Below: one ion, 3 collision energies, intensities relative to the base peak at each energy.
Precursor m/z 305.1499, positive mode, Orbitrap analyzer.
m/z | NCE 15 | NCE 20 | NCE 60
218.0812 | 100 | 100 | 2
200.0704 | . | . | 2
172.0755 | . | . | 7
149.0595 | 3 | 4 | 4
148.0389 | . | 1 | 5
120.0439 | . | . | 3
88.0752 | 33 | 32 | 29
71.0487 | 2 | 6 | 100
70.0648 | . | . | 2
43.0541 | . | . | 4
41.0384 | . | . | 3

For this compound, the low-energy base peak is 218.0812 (C12H12NO3+) and the high-energy base peak is 71.0487 (C4H7O+).
Anyone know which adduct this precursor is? [M+H]+
Which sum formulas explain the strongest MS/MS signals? 218.0812 C12H12NO3+, 88.0752 C4H10NO+, 71.0487 C4H7O+
Which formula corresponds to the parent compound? C16H20N2O4
Resolved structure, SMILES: O=C(Nc1ccccc1C(=O)N1CCOCC1)C1CCCO1
